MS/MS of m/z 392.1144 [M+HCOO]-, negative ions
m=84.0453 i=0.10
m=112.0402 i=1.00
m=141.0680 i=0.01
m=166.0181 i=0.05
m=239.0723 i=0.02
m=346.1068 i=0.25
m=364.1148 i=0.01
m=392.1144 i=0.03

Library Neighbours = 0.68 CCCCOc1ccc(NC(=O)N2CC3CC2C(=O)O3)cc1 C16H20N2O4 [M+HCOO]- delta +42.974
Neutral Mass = 347.1149
Candidate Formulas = C14H23ClN3O3P (-1.0 ppm), C16H18ClN5O2 (+3.7 ppm), C12H20F3NO7 (-8.6 ppm); 75 CHNOPSFCl formulas within 10 ppm
Formula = C16H18ClN5O2
Fragments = 346.1068 C16H17ClN5O2-, 166.0181 C7H5ClN3-, 112.0402 C5H6NO2-, 84.0453 C4H6NO-
Neutral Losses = CH2O2 (formic acid from the adduct) to 346.1068
Groups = amide, lactam, nitrile, pyridine, aryl chloride
Smiles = CNC(=O)C1CC(=O)N(C2CN(c3nc(C)c(C#N)cc3Cl)C2)C1
Instrument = Bruker timsTOF Pro 2
Collision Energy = 20/40/60 eV combined
Ccs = 192.2
